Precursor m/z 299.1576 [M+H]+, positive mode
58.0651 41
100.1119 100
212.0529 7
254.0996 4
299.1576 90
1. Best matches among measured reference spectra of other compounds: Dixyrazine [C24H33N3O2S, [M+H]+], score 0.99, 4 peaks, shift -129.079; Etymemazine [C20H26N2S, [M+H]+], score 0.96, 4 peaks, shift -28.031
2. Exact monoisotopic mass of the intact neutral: 298.1504
3. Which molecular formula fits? C18H22N2S
4. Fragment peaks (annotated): 254.0996 C16H16NS+, 212.0529 C13H10NS+, 100.1119 C6H14N+, 58.0651 C3H8N+
5. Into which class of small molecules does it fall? Phenothiazines
6. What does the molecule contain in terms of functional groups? tertiary amine; aniline nitrogen; benzene ring
7. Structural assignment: C(C(C)CN(C)C)N1c2ccccc2Sc2ccccc21
8. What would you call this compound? trimeprazine
9. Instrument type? Orbitrap ID-X
10. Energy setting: 20% (normalized)
